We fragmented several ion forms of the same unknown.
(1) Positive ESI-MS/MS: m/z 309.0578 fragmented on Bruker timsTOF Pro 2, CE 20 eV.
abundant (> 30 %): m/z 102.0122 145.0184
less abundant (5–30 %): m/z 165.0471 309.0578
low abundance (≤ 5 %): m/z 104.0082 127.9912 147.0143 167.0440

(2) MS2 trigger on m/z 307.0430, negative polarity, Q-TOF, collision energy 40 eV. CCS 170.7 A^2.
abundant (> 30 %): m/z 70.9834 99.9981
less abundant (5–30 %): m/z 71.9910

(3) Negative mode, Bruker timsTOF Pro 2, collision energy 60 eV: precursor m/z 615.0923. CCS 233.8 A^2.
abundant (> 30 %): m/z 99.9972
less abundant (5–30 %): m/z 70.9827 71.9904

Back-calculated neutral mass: 308.0505 from 309.0578 as [M+H]+; 308.0503 from 307.0430 as [M-H]-; 308.0498 from 615.0923 as [2M-H]-.
FORMULA	C13H13ClN4OS
FRAGMENTS	from the [M+H]+ precursor, 165.0471 C10H10Cl+, 145.0184 C3H5N4OS+, 102.0122 C2H4N3S+
SMILES	O=C(Nc1cnns1)NC1(c2ccc(Cl)cc2)CCC1
